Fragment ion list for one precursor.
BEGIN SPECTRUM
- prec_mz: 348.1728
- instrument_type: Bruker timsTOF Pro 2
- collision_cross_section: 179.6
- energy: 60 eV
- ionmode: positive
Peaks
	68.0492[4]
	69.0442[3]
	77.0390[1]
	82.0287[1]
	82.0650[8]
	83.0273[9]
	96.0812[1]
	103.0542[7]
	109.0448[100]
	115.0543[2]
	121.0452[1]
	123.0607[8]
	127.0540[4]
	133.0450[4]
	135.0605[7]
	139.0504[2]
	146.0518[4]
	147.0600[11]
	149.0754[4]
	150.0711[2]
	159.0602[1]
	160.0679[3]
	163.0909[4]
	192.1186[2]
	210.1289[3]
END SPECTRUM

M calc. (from [M+H]+): 348.1728 - 1.0073 = 347.1655 Da
Entry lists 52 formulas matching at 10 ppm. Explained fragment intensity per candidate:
C11H22FN9OS +0.9 ppm, 95%
C18H22FN3O3 +2.9 ppm, 96%
C16H19F2N7 -4.3 ppm, 94%
C11H19F2N9O2 +7.3 ppm, 95%
C18H22FN3O3 explains the most fragment signal, so it is taken as the formula (+2.9 ppm, 9 rings plus double bonds).
Key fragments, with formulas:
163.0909 C11H12F+, loss of C7H11N3O3
149.0754 C10H10F+, loss of C8H13N3O3
147.0600 C10H8F+, loss of C8H15N3O3
146.0518 C10H7F+, loss of C8H16N3O3
135.0605 C9H8F+, loss of C9H15N3O3
123.0607 C8H8F+, loss of C10H15N3O3
109.0448 C7H6F+, loss of C11H17N3O3; fluorobenzyl
103.0542 C8H7+, loss of C10H16FN3O3
82.0650 C5H8N+, loss of C13H15FN2O3
The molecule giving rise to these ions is Cc1noc(CCC(=O)N2CCC(CO)(Cc3ccc(F)cc3)C2)n1 (C18H22FN3O3).
